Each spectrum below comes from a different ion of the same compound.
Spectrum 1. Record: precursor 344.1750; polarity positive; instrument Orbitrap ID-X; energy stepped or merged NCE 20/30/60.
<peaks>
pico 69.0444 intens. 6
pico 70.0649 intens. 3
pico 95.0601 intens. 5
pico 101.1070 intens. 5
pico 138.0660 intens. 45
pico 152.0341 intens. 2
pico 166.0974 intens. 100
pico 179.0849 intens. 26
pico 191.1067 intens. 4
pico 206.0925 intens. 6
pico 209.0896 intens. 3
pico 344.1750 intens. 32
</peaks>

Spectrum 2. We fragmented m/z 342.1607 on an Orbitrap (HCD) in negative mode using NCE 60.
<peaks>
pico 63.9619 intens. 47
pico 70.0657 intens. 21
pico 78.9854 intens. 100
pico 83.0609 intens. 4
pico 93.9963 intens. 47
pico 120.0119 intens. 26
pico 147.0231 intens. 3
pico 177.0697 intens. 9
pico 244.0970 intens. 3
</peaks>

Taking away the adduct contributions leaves 343.1677 from 344.1750 as [M+H]+, 343.1680 from 342.1607 as [M-H]-.
Question: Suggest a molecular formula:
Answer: C14H25N5O3S
Question: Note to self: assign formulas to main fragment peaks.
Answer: from the [M-H]- precursor, 120.0119 C3H6NO2S-; 93.9963 CH4NO2S-; 78.9854 CH3O2S-; 70.0657 C4H8N-; 63.9619 O2S-
Question: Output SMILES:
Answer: CCn1nc(C)c(NC(=O)N2CCCN(S(C)(=O)=O)CC2)c1C
